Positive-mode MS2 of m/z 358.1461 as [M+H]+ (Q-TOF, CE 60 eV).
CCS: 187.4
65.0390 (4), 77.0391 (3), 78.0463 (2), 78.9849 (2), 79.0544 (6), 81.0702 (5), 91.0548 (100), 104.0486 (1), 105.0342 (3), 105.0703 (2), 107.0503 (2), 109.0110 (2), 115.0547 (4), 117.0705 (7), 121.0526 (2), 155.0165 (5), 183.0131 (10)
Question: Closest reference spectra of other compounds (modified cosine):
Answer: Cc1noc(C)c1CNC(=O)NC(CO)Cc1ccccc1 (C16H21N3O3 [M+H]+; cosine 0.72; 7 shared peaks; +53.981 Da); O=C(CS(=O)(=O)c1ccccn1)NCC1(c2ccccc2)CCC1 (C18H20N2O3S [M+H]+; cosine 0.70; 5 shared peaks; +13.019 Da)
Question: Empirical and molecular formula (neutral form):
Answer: C20H23NO3S
Question: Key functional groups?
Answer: amide; sulfone; benzene ring
Question: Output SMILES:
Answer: CS(=O)(=O)c1cccc(C(=O)NCC2(c3ccccc3)CCCC2)c1
Question: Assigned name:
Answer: 3-methanesulfonyl-N-[(1-phenylcyclopentyl)methyl]benzamide
